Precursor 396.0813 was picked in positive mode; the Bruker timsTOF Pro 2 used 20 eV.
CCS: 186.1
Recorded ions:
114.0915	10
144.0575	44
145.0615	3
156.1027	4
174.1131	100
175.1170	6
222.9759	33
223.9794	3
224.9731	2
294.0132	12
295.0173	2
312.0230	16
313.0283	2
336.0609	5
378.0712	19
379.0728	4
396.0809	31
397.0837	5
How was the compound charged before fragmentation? [M+H]+. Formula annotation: C18H22BrNO4. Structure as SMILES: O=C(O)CCN(C(=O)C1CC1c1cccc(Br)c1)C1CCOCC1. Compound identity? 3-{1-[2-(3-bromophenyl)cyclopropyl]-N-(oxan-4-yl)formamido}propanoic acid.
